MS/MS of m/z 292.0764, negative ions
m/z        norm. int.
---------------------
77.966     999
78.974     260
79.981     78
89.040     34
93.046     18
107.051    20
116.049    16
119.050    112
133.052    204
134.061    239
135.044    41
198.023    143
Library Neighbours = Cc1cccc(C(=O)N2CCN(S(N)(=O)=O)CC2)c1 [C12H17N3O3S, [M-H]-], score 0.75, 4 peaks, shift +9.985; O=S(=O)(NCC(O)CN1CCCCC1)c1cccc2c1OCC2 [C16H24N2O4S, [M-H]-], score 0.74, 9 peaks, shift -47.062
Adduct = [M-H]-
Formula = C13H15N3O3S
Groups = sulfonamide; benzene ring; pyrazole
Smiles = CC(NS(=O)(=O)c1cccc2c1OCC2)c1cc[nH]n1
Instrument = Bruker timsTOF Pro 2
Collision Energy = 60 eV
Ccs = 162.7
